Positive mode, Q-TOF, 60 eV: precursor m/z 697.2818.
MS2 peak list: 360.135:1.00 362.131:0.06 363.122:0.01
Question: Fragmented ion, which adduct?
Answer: [2M+Na]+
Question: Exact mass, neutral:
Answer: 337.1460
Question: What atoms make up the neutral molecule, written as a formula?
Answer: C16H23N3O3S
